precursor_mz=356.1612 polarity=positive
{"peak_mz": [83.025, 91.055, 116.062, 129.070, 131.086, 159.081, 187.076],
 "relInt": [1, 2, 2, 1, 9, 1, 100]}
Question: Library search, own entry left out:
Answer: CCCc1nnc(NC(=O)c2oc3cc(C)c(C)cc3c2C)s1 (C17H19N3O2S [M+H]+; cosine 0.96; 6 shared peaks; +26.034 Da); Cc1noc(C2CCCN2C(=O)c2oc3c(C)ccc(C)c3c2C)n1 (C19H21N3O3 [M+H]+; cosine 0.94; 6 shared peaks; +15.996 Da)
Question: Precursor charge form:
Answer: [M+H]+
Question: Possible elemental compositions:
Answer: C10H23FN7O4P (+1.7 ppm), C19H21N3O4 (+2.0 ppm), C13H30N3O2PS2 (+6.2 ppm), C12H23F6N3S (+6.3 ppm), C24H21NO2 (-9.3 ppm); 57 CHNOPSFCl formulas within 10 ppm
Question: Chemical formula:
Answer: C19H21N3O4
Question: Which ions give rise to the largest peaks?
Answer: 187.076 C12H11O2+, 131.086 C10H11+
Question: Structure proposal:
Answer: Cc1noc(C2CC(O)CN2C(=O)c2oc3c(C)ccc(C)c3c2C)n1
Question: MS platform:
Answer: Bruker timsTOF Pro 2
Question: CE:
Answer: 40 eV
Question: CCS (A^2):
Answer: 183.9
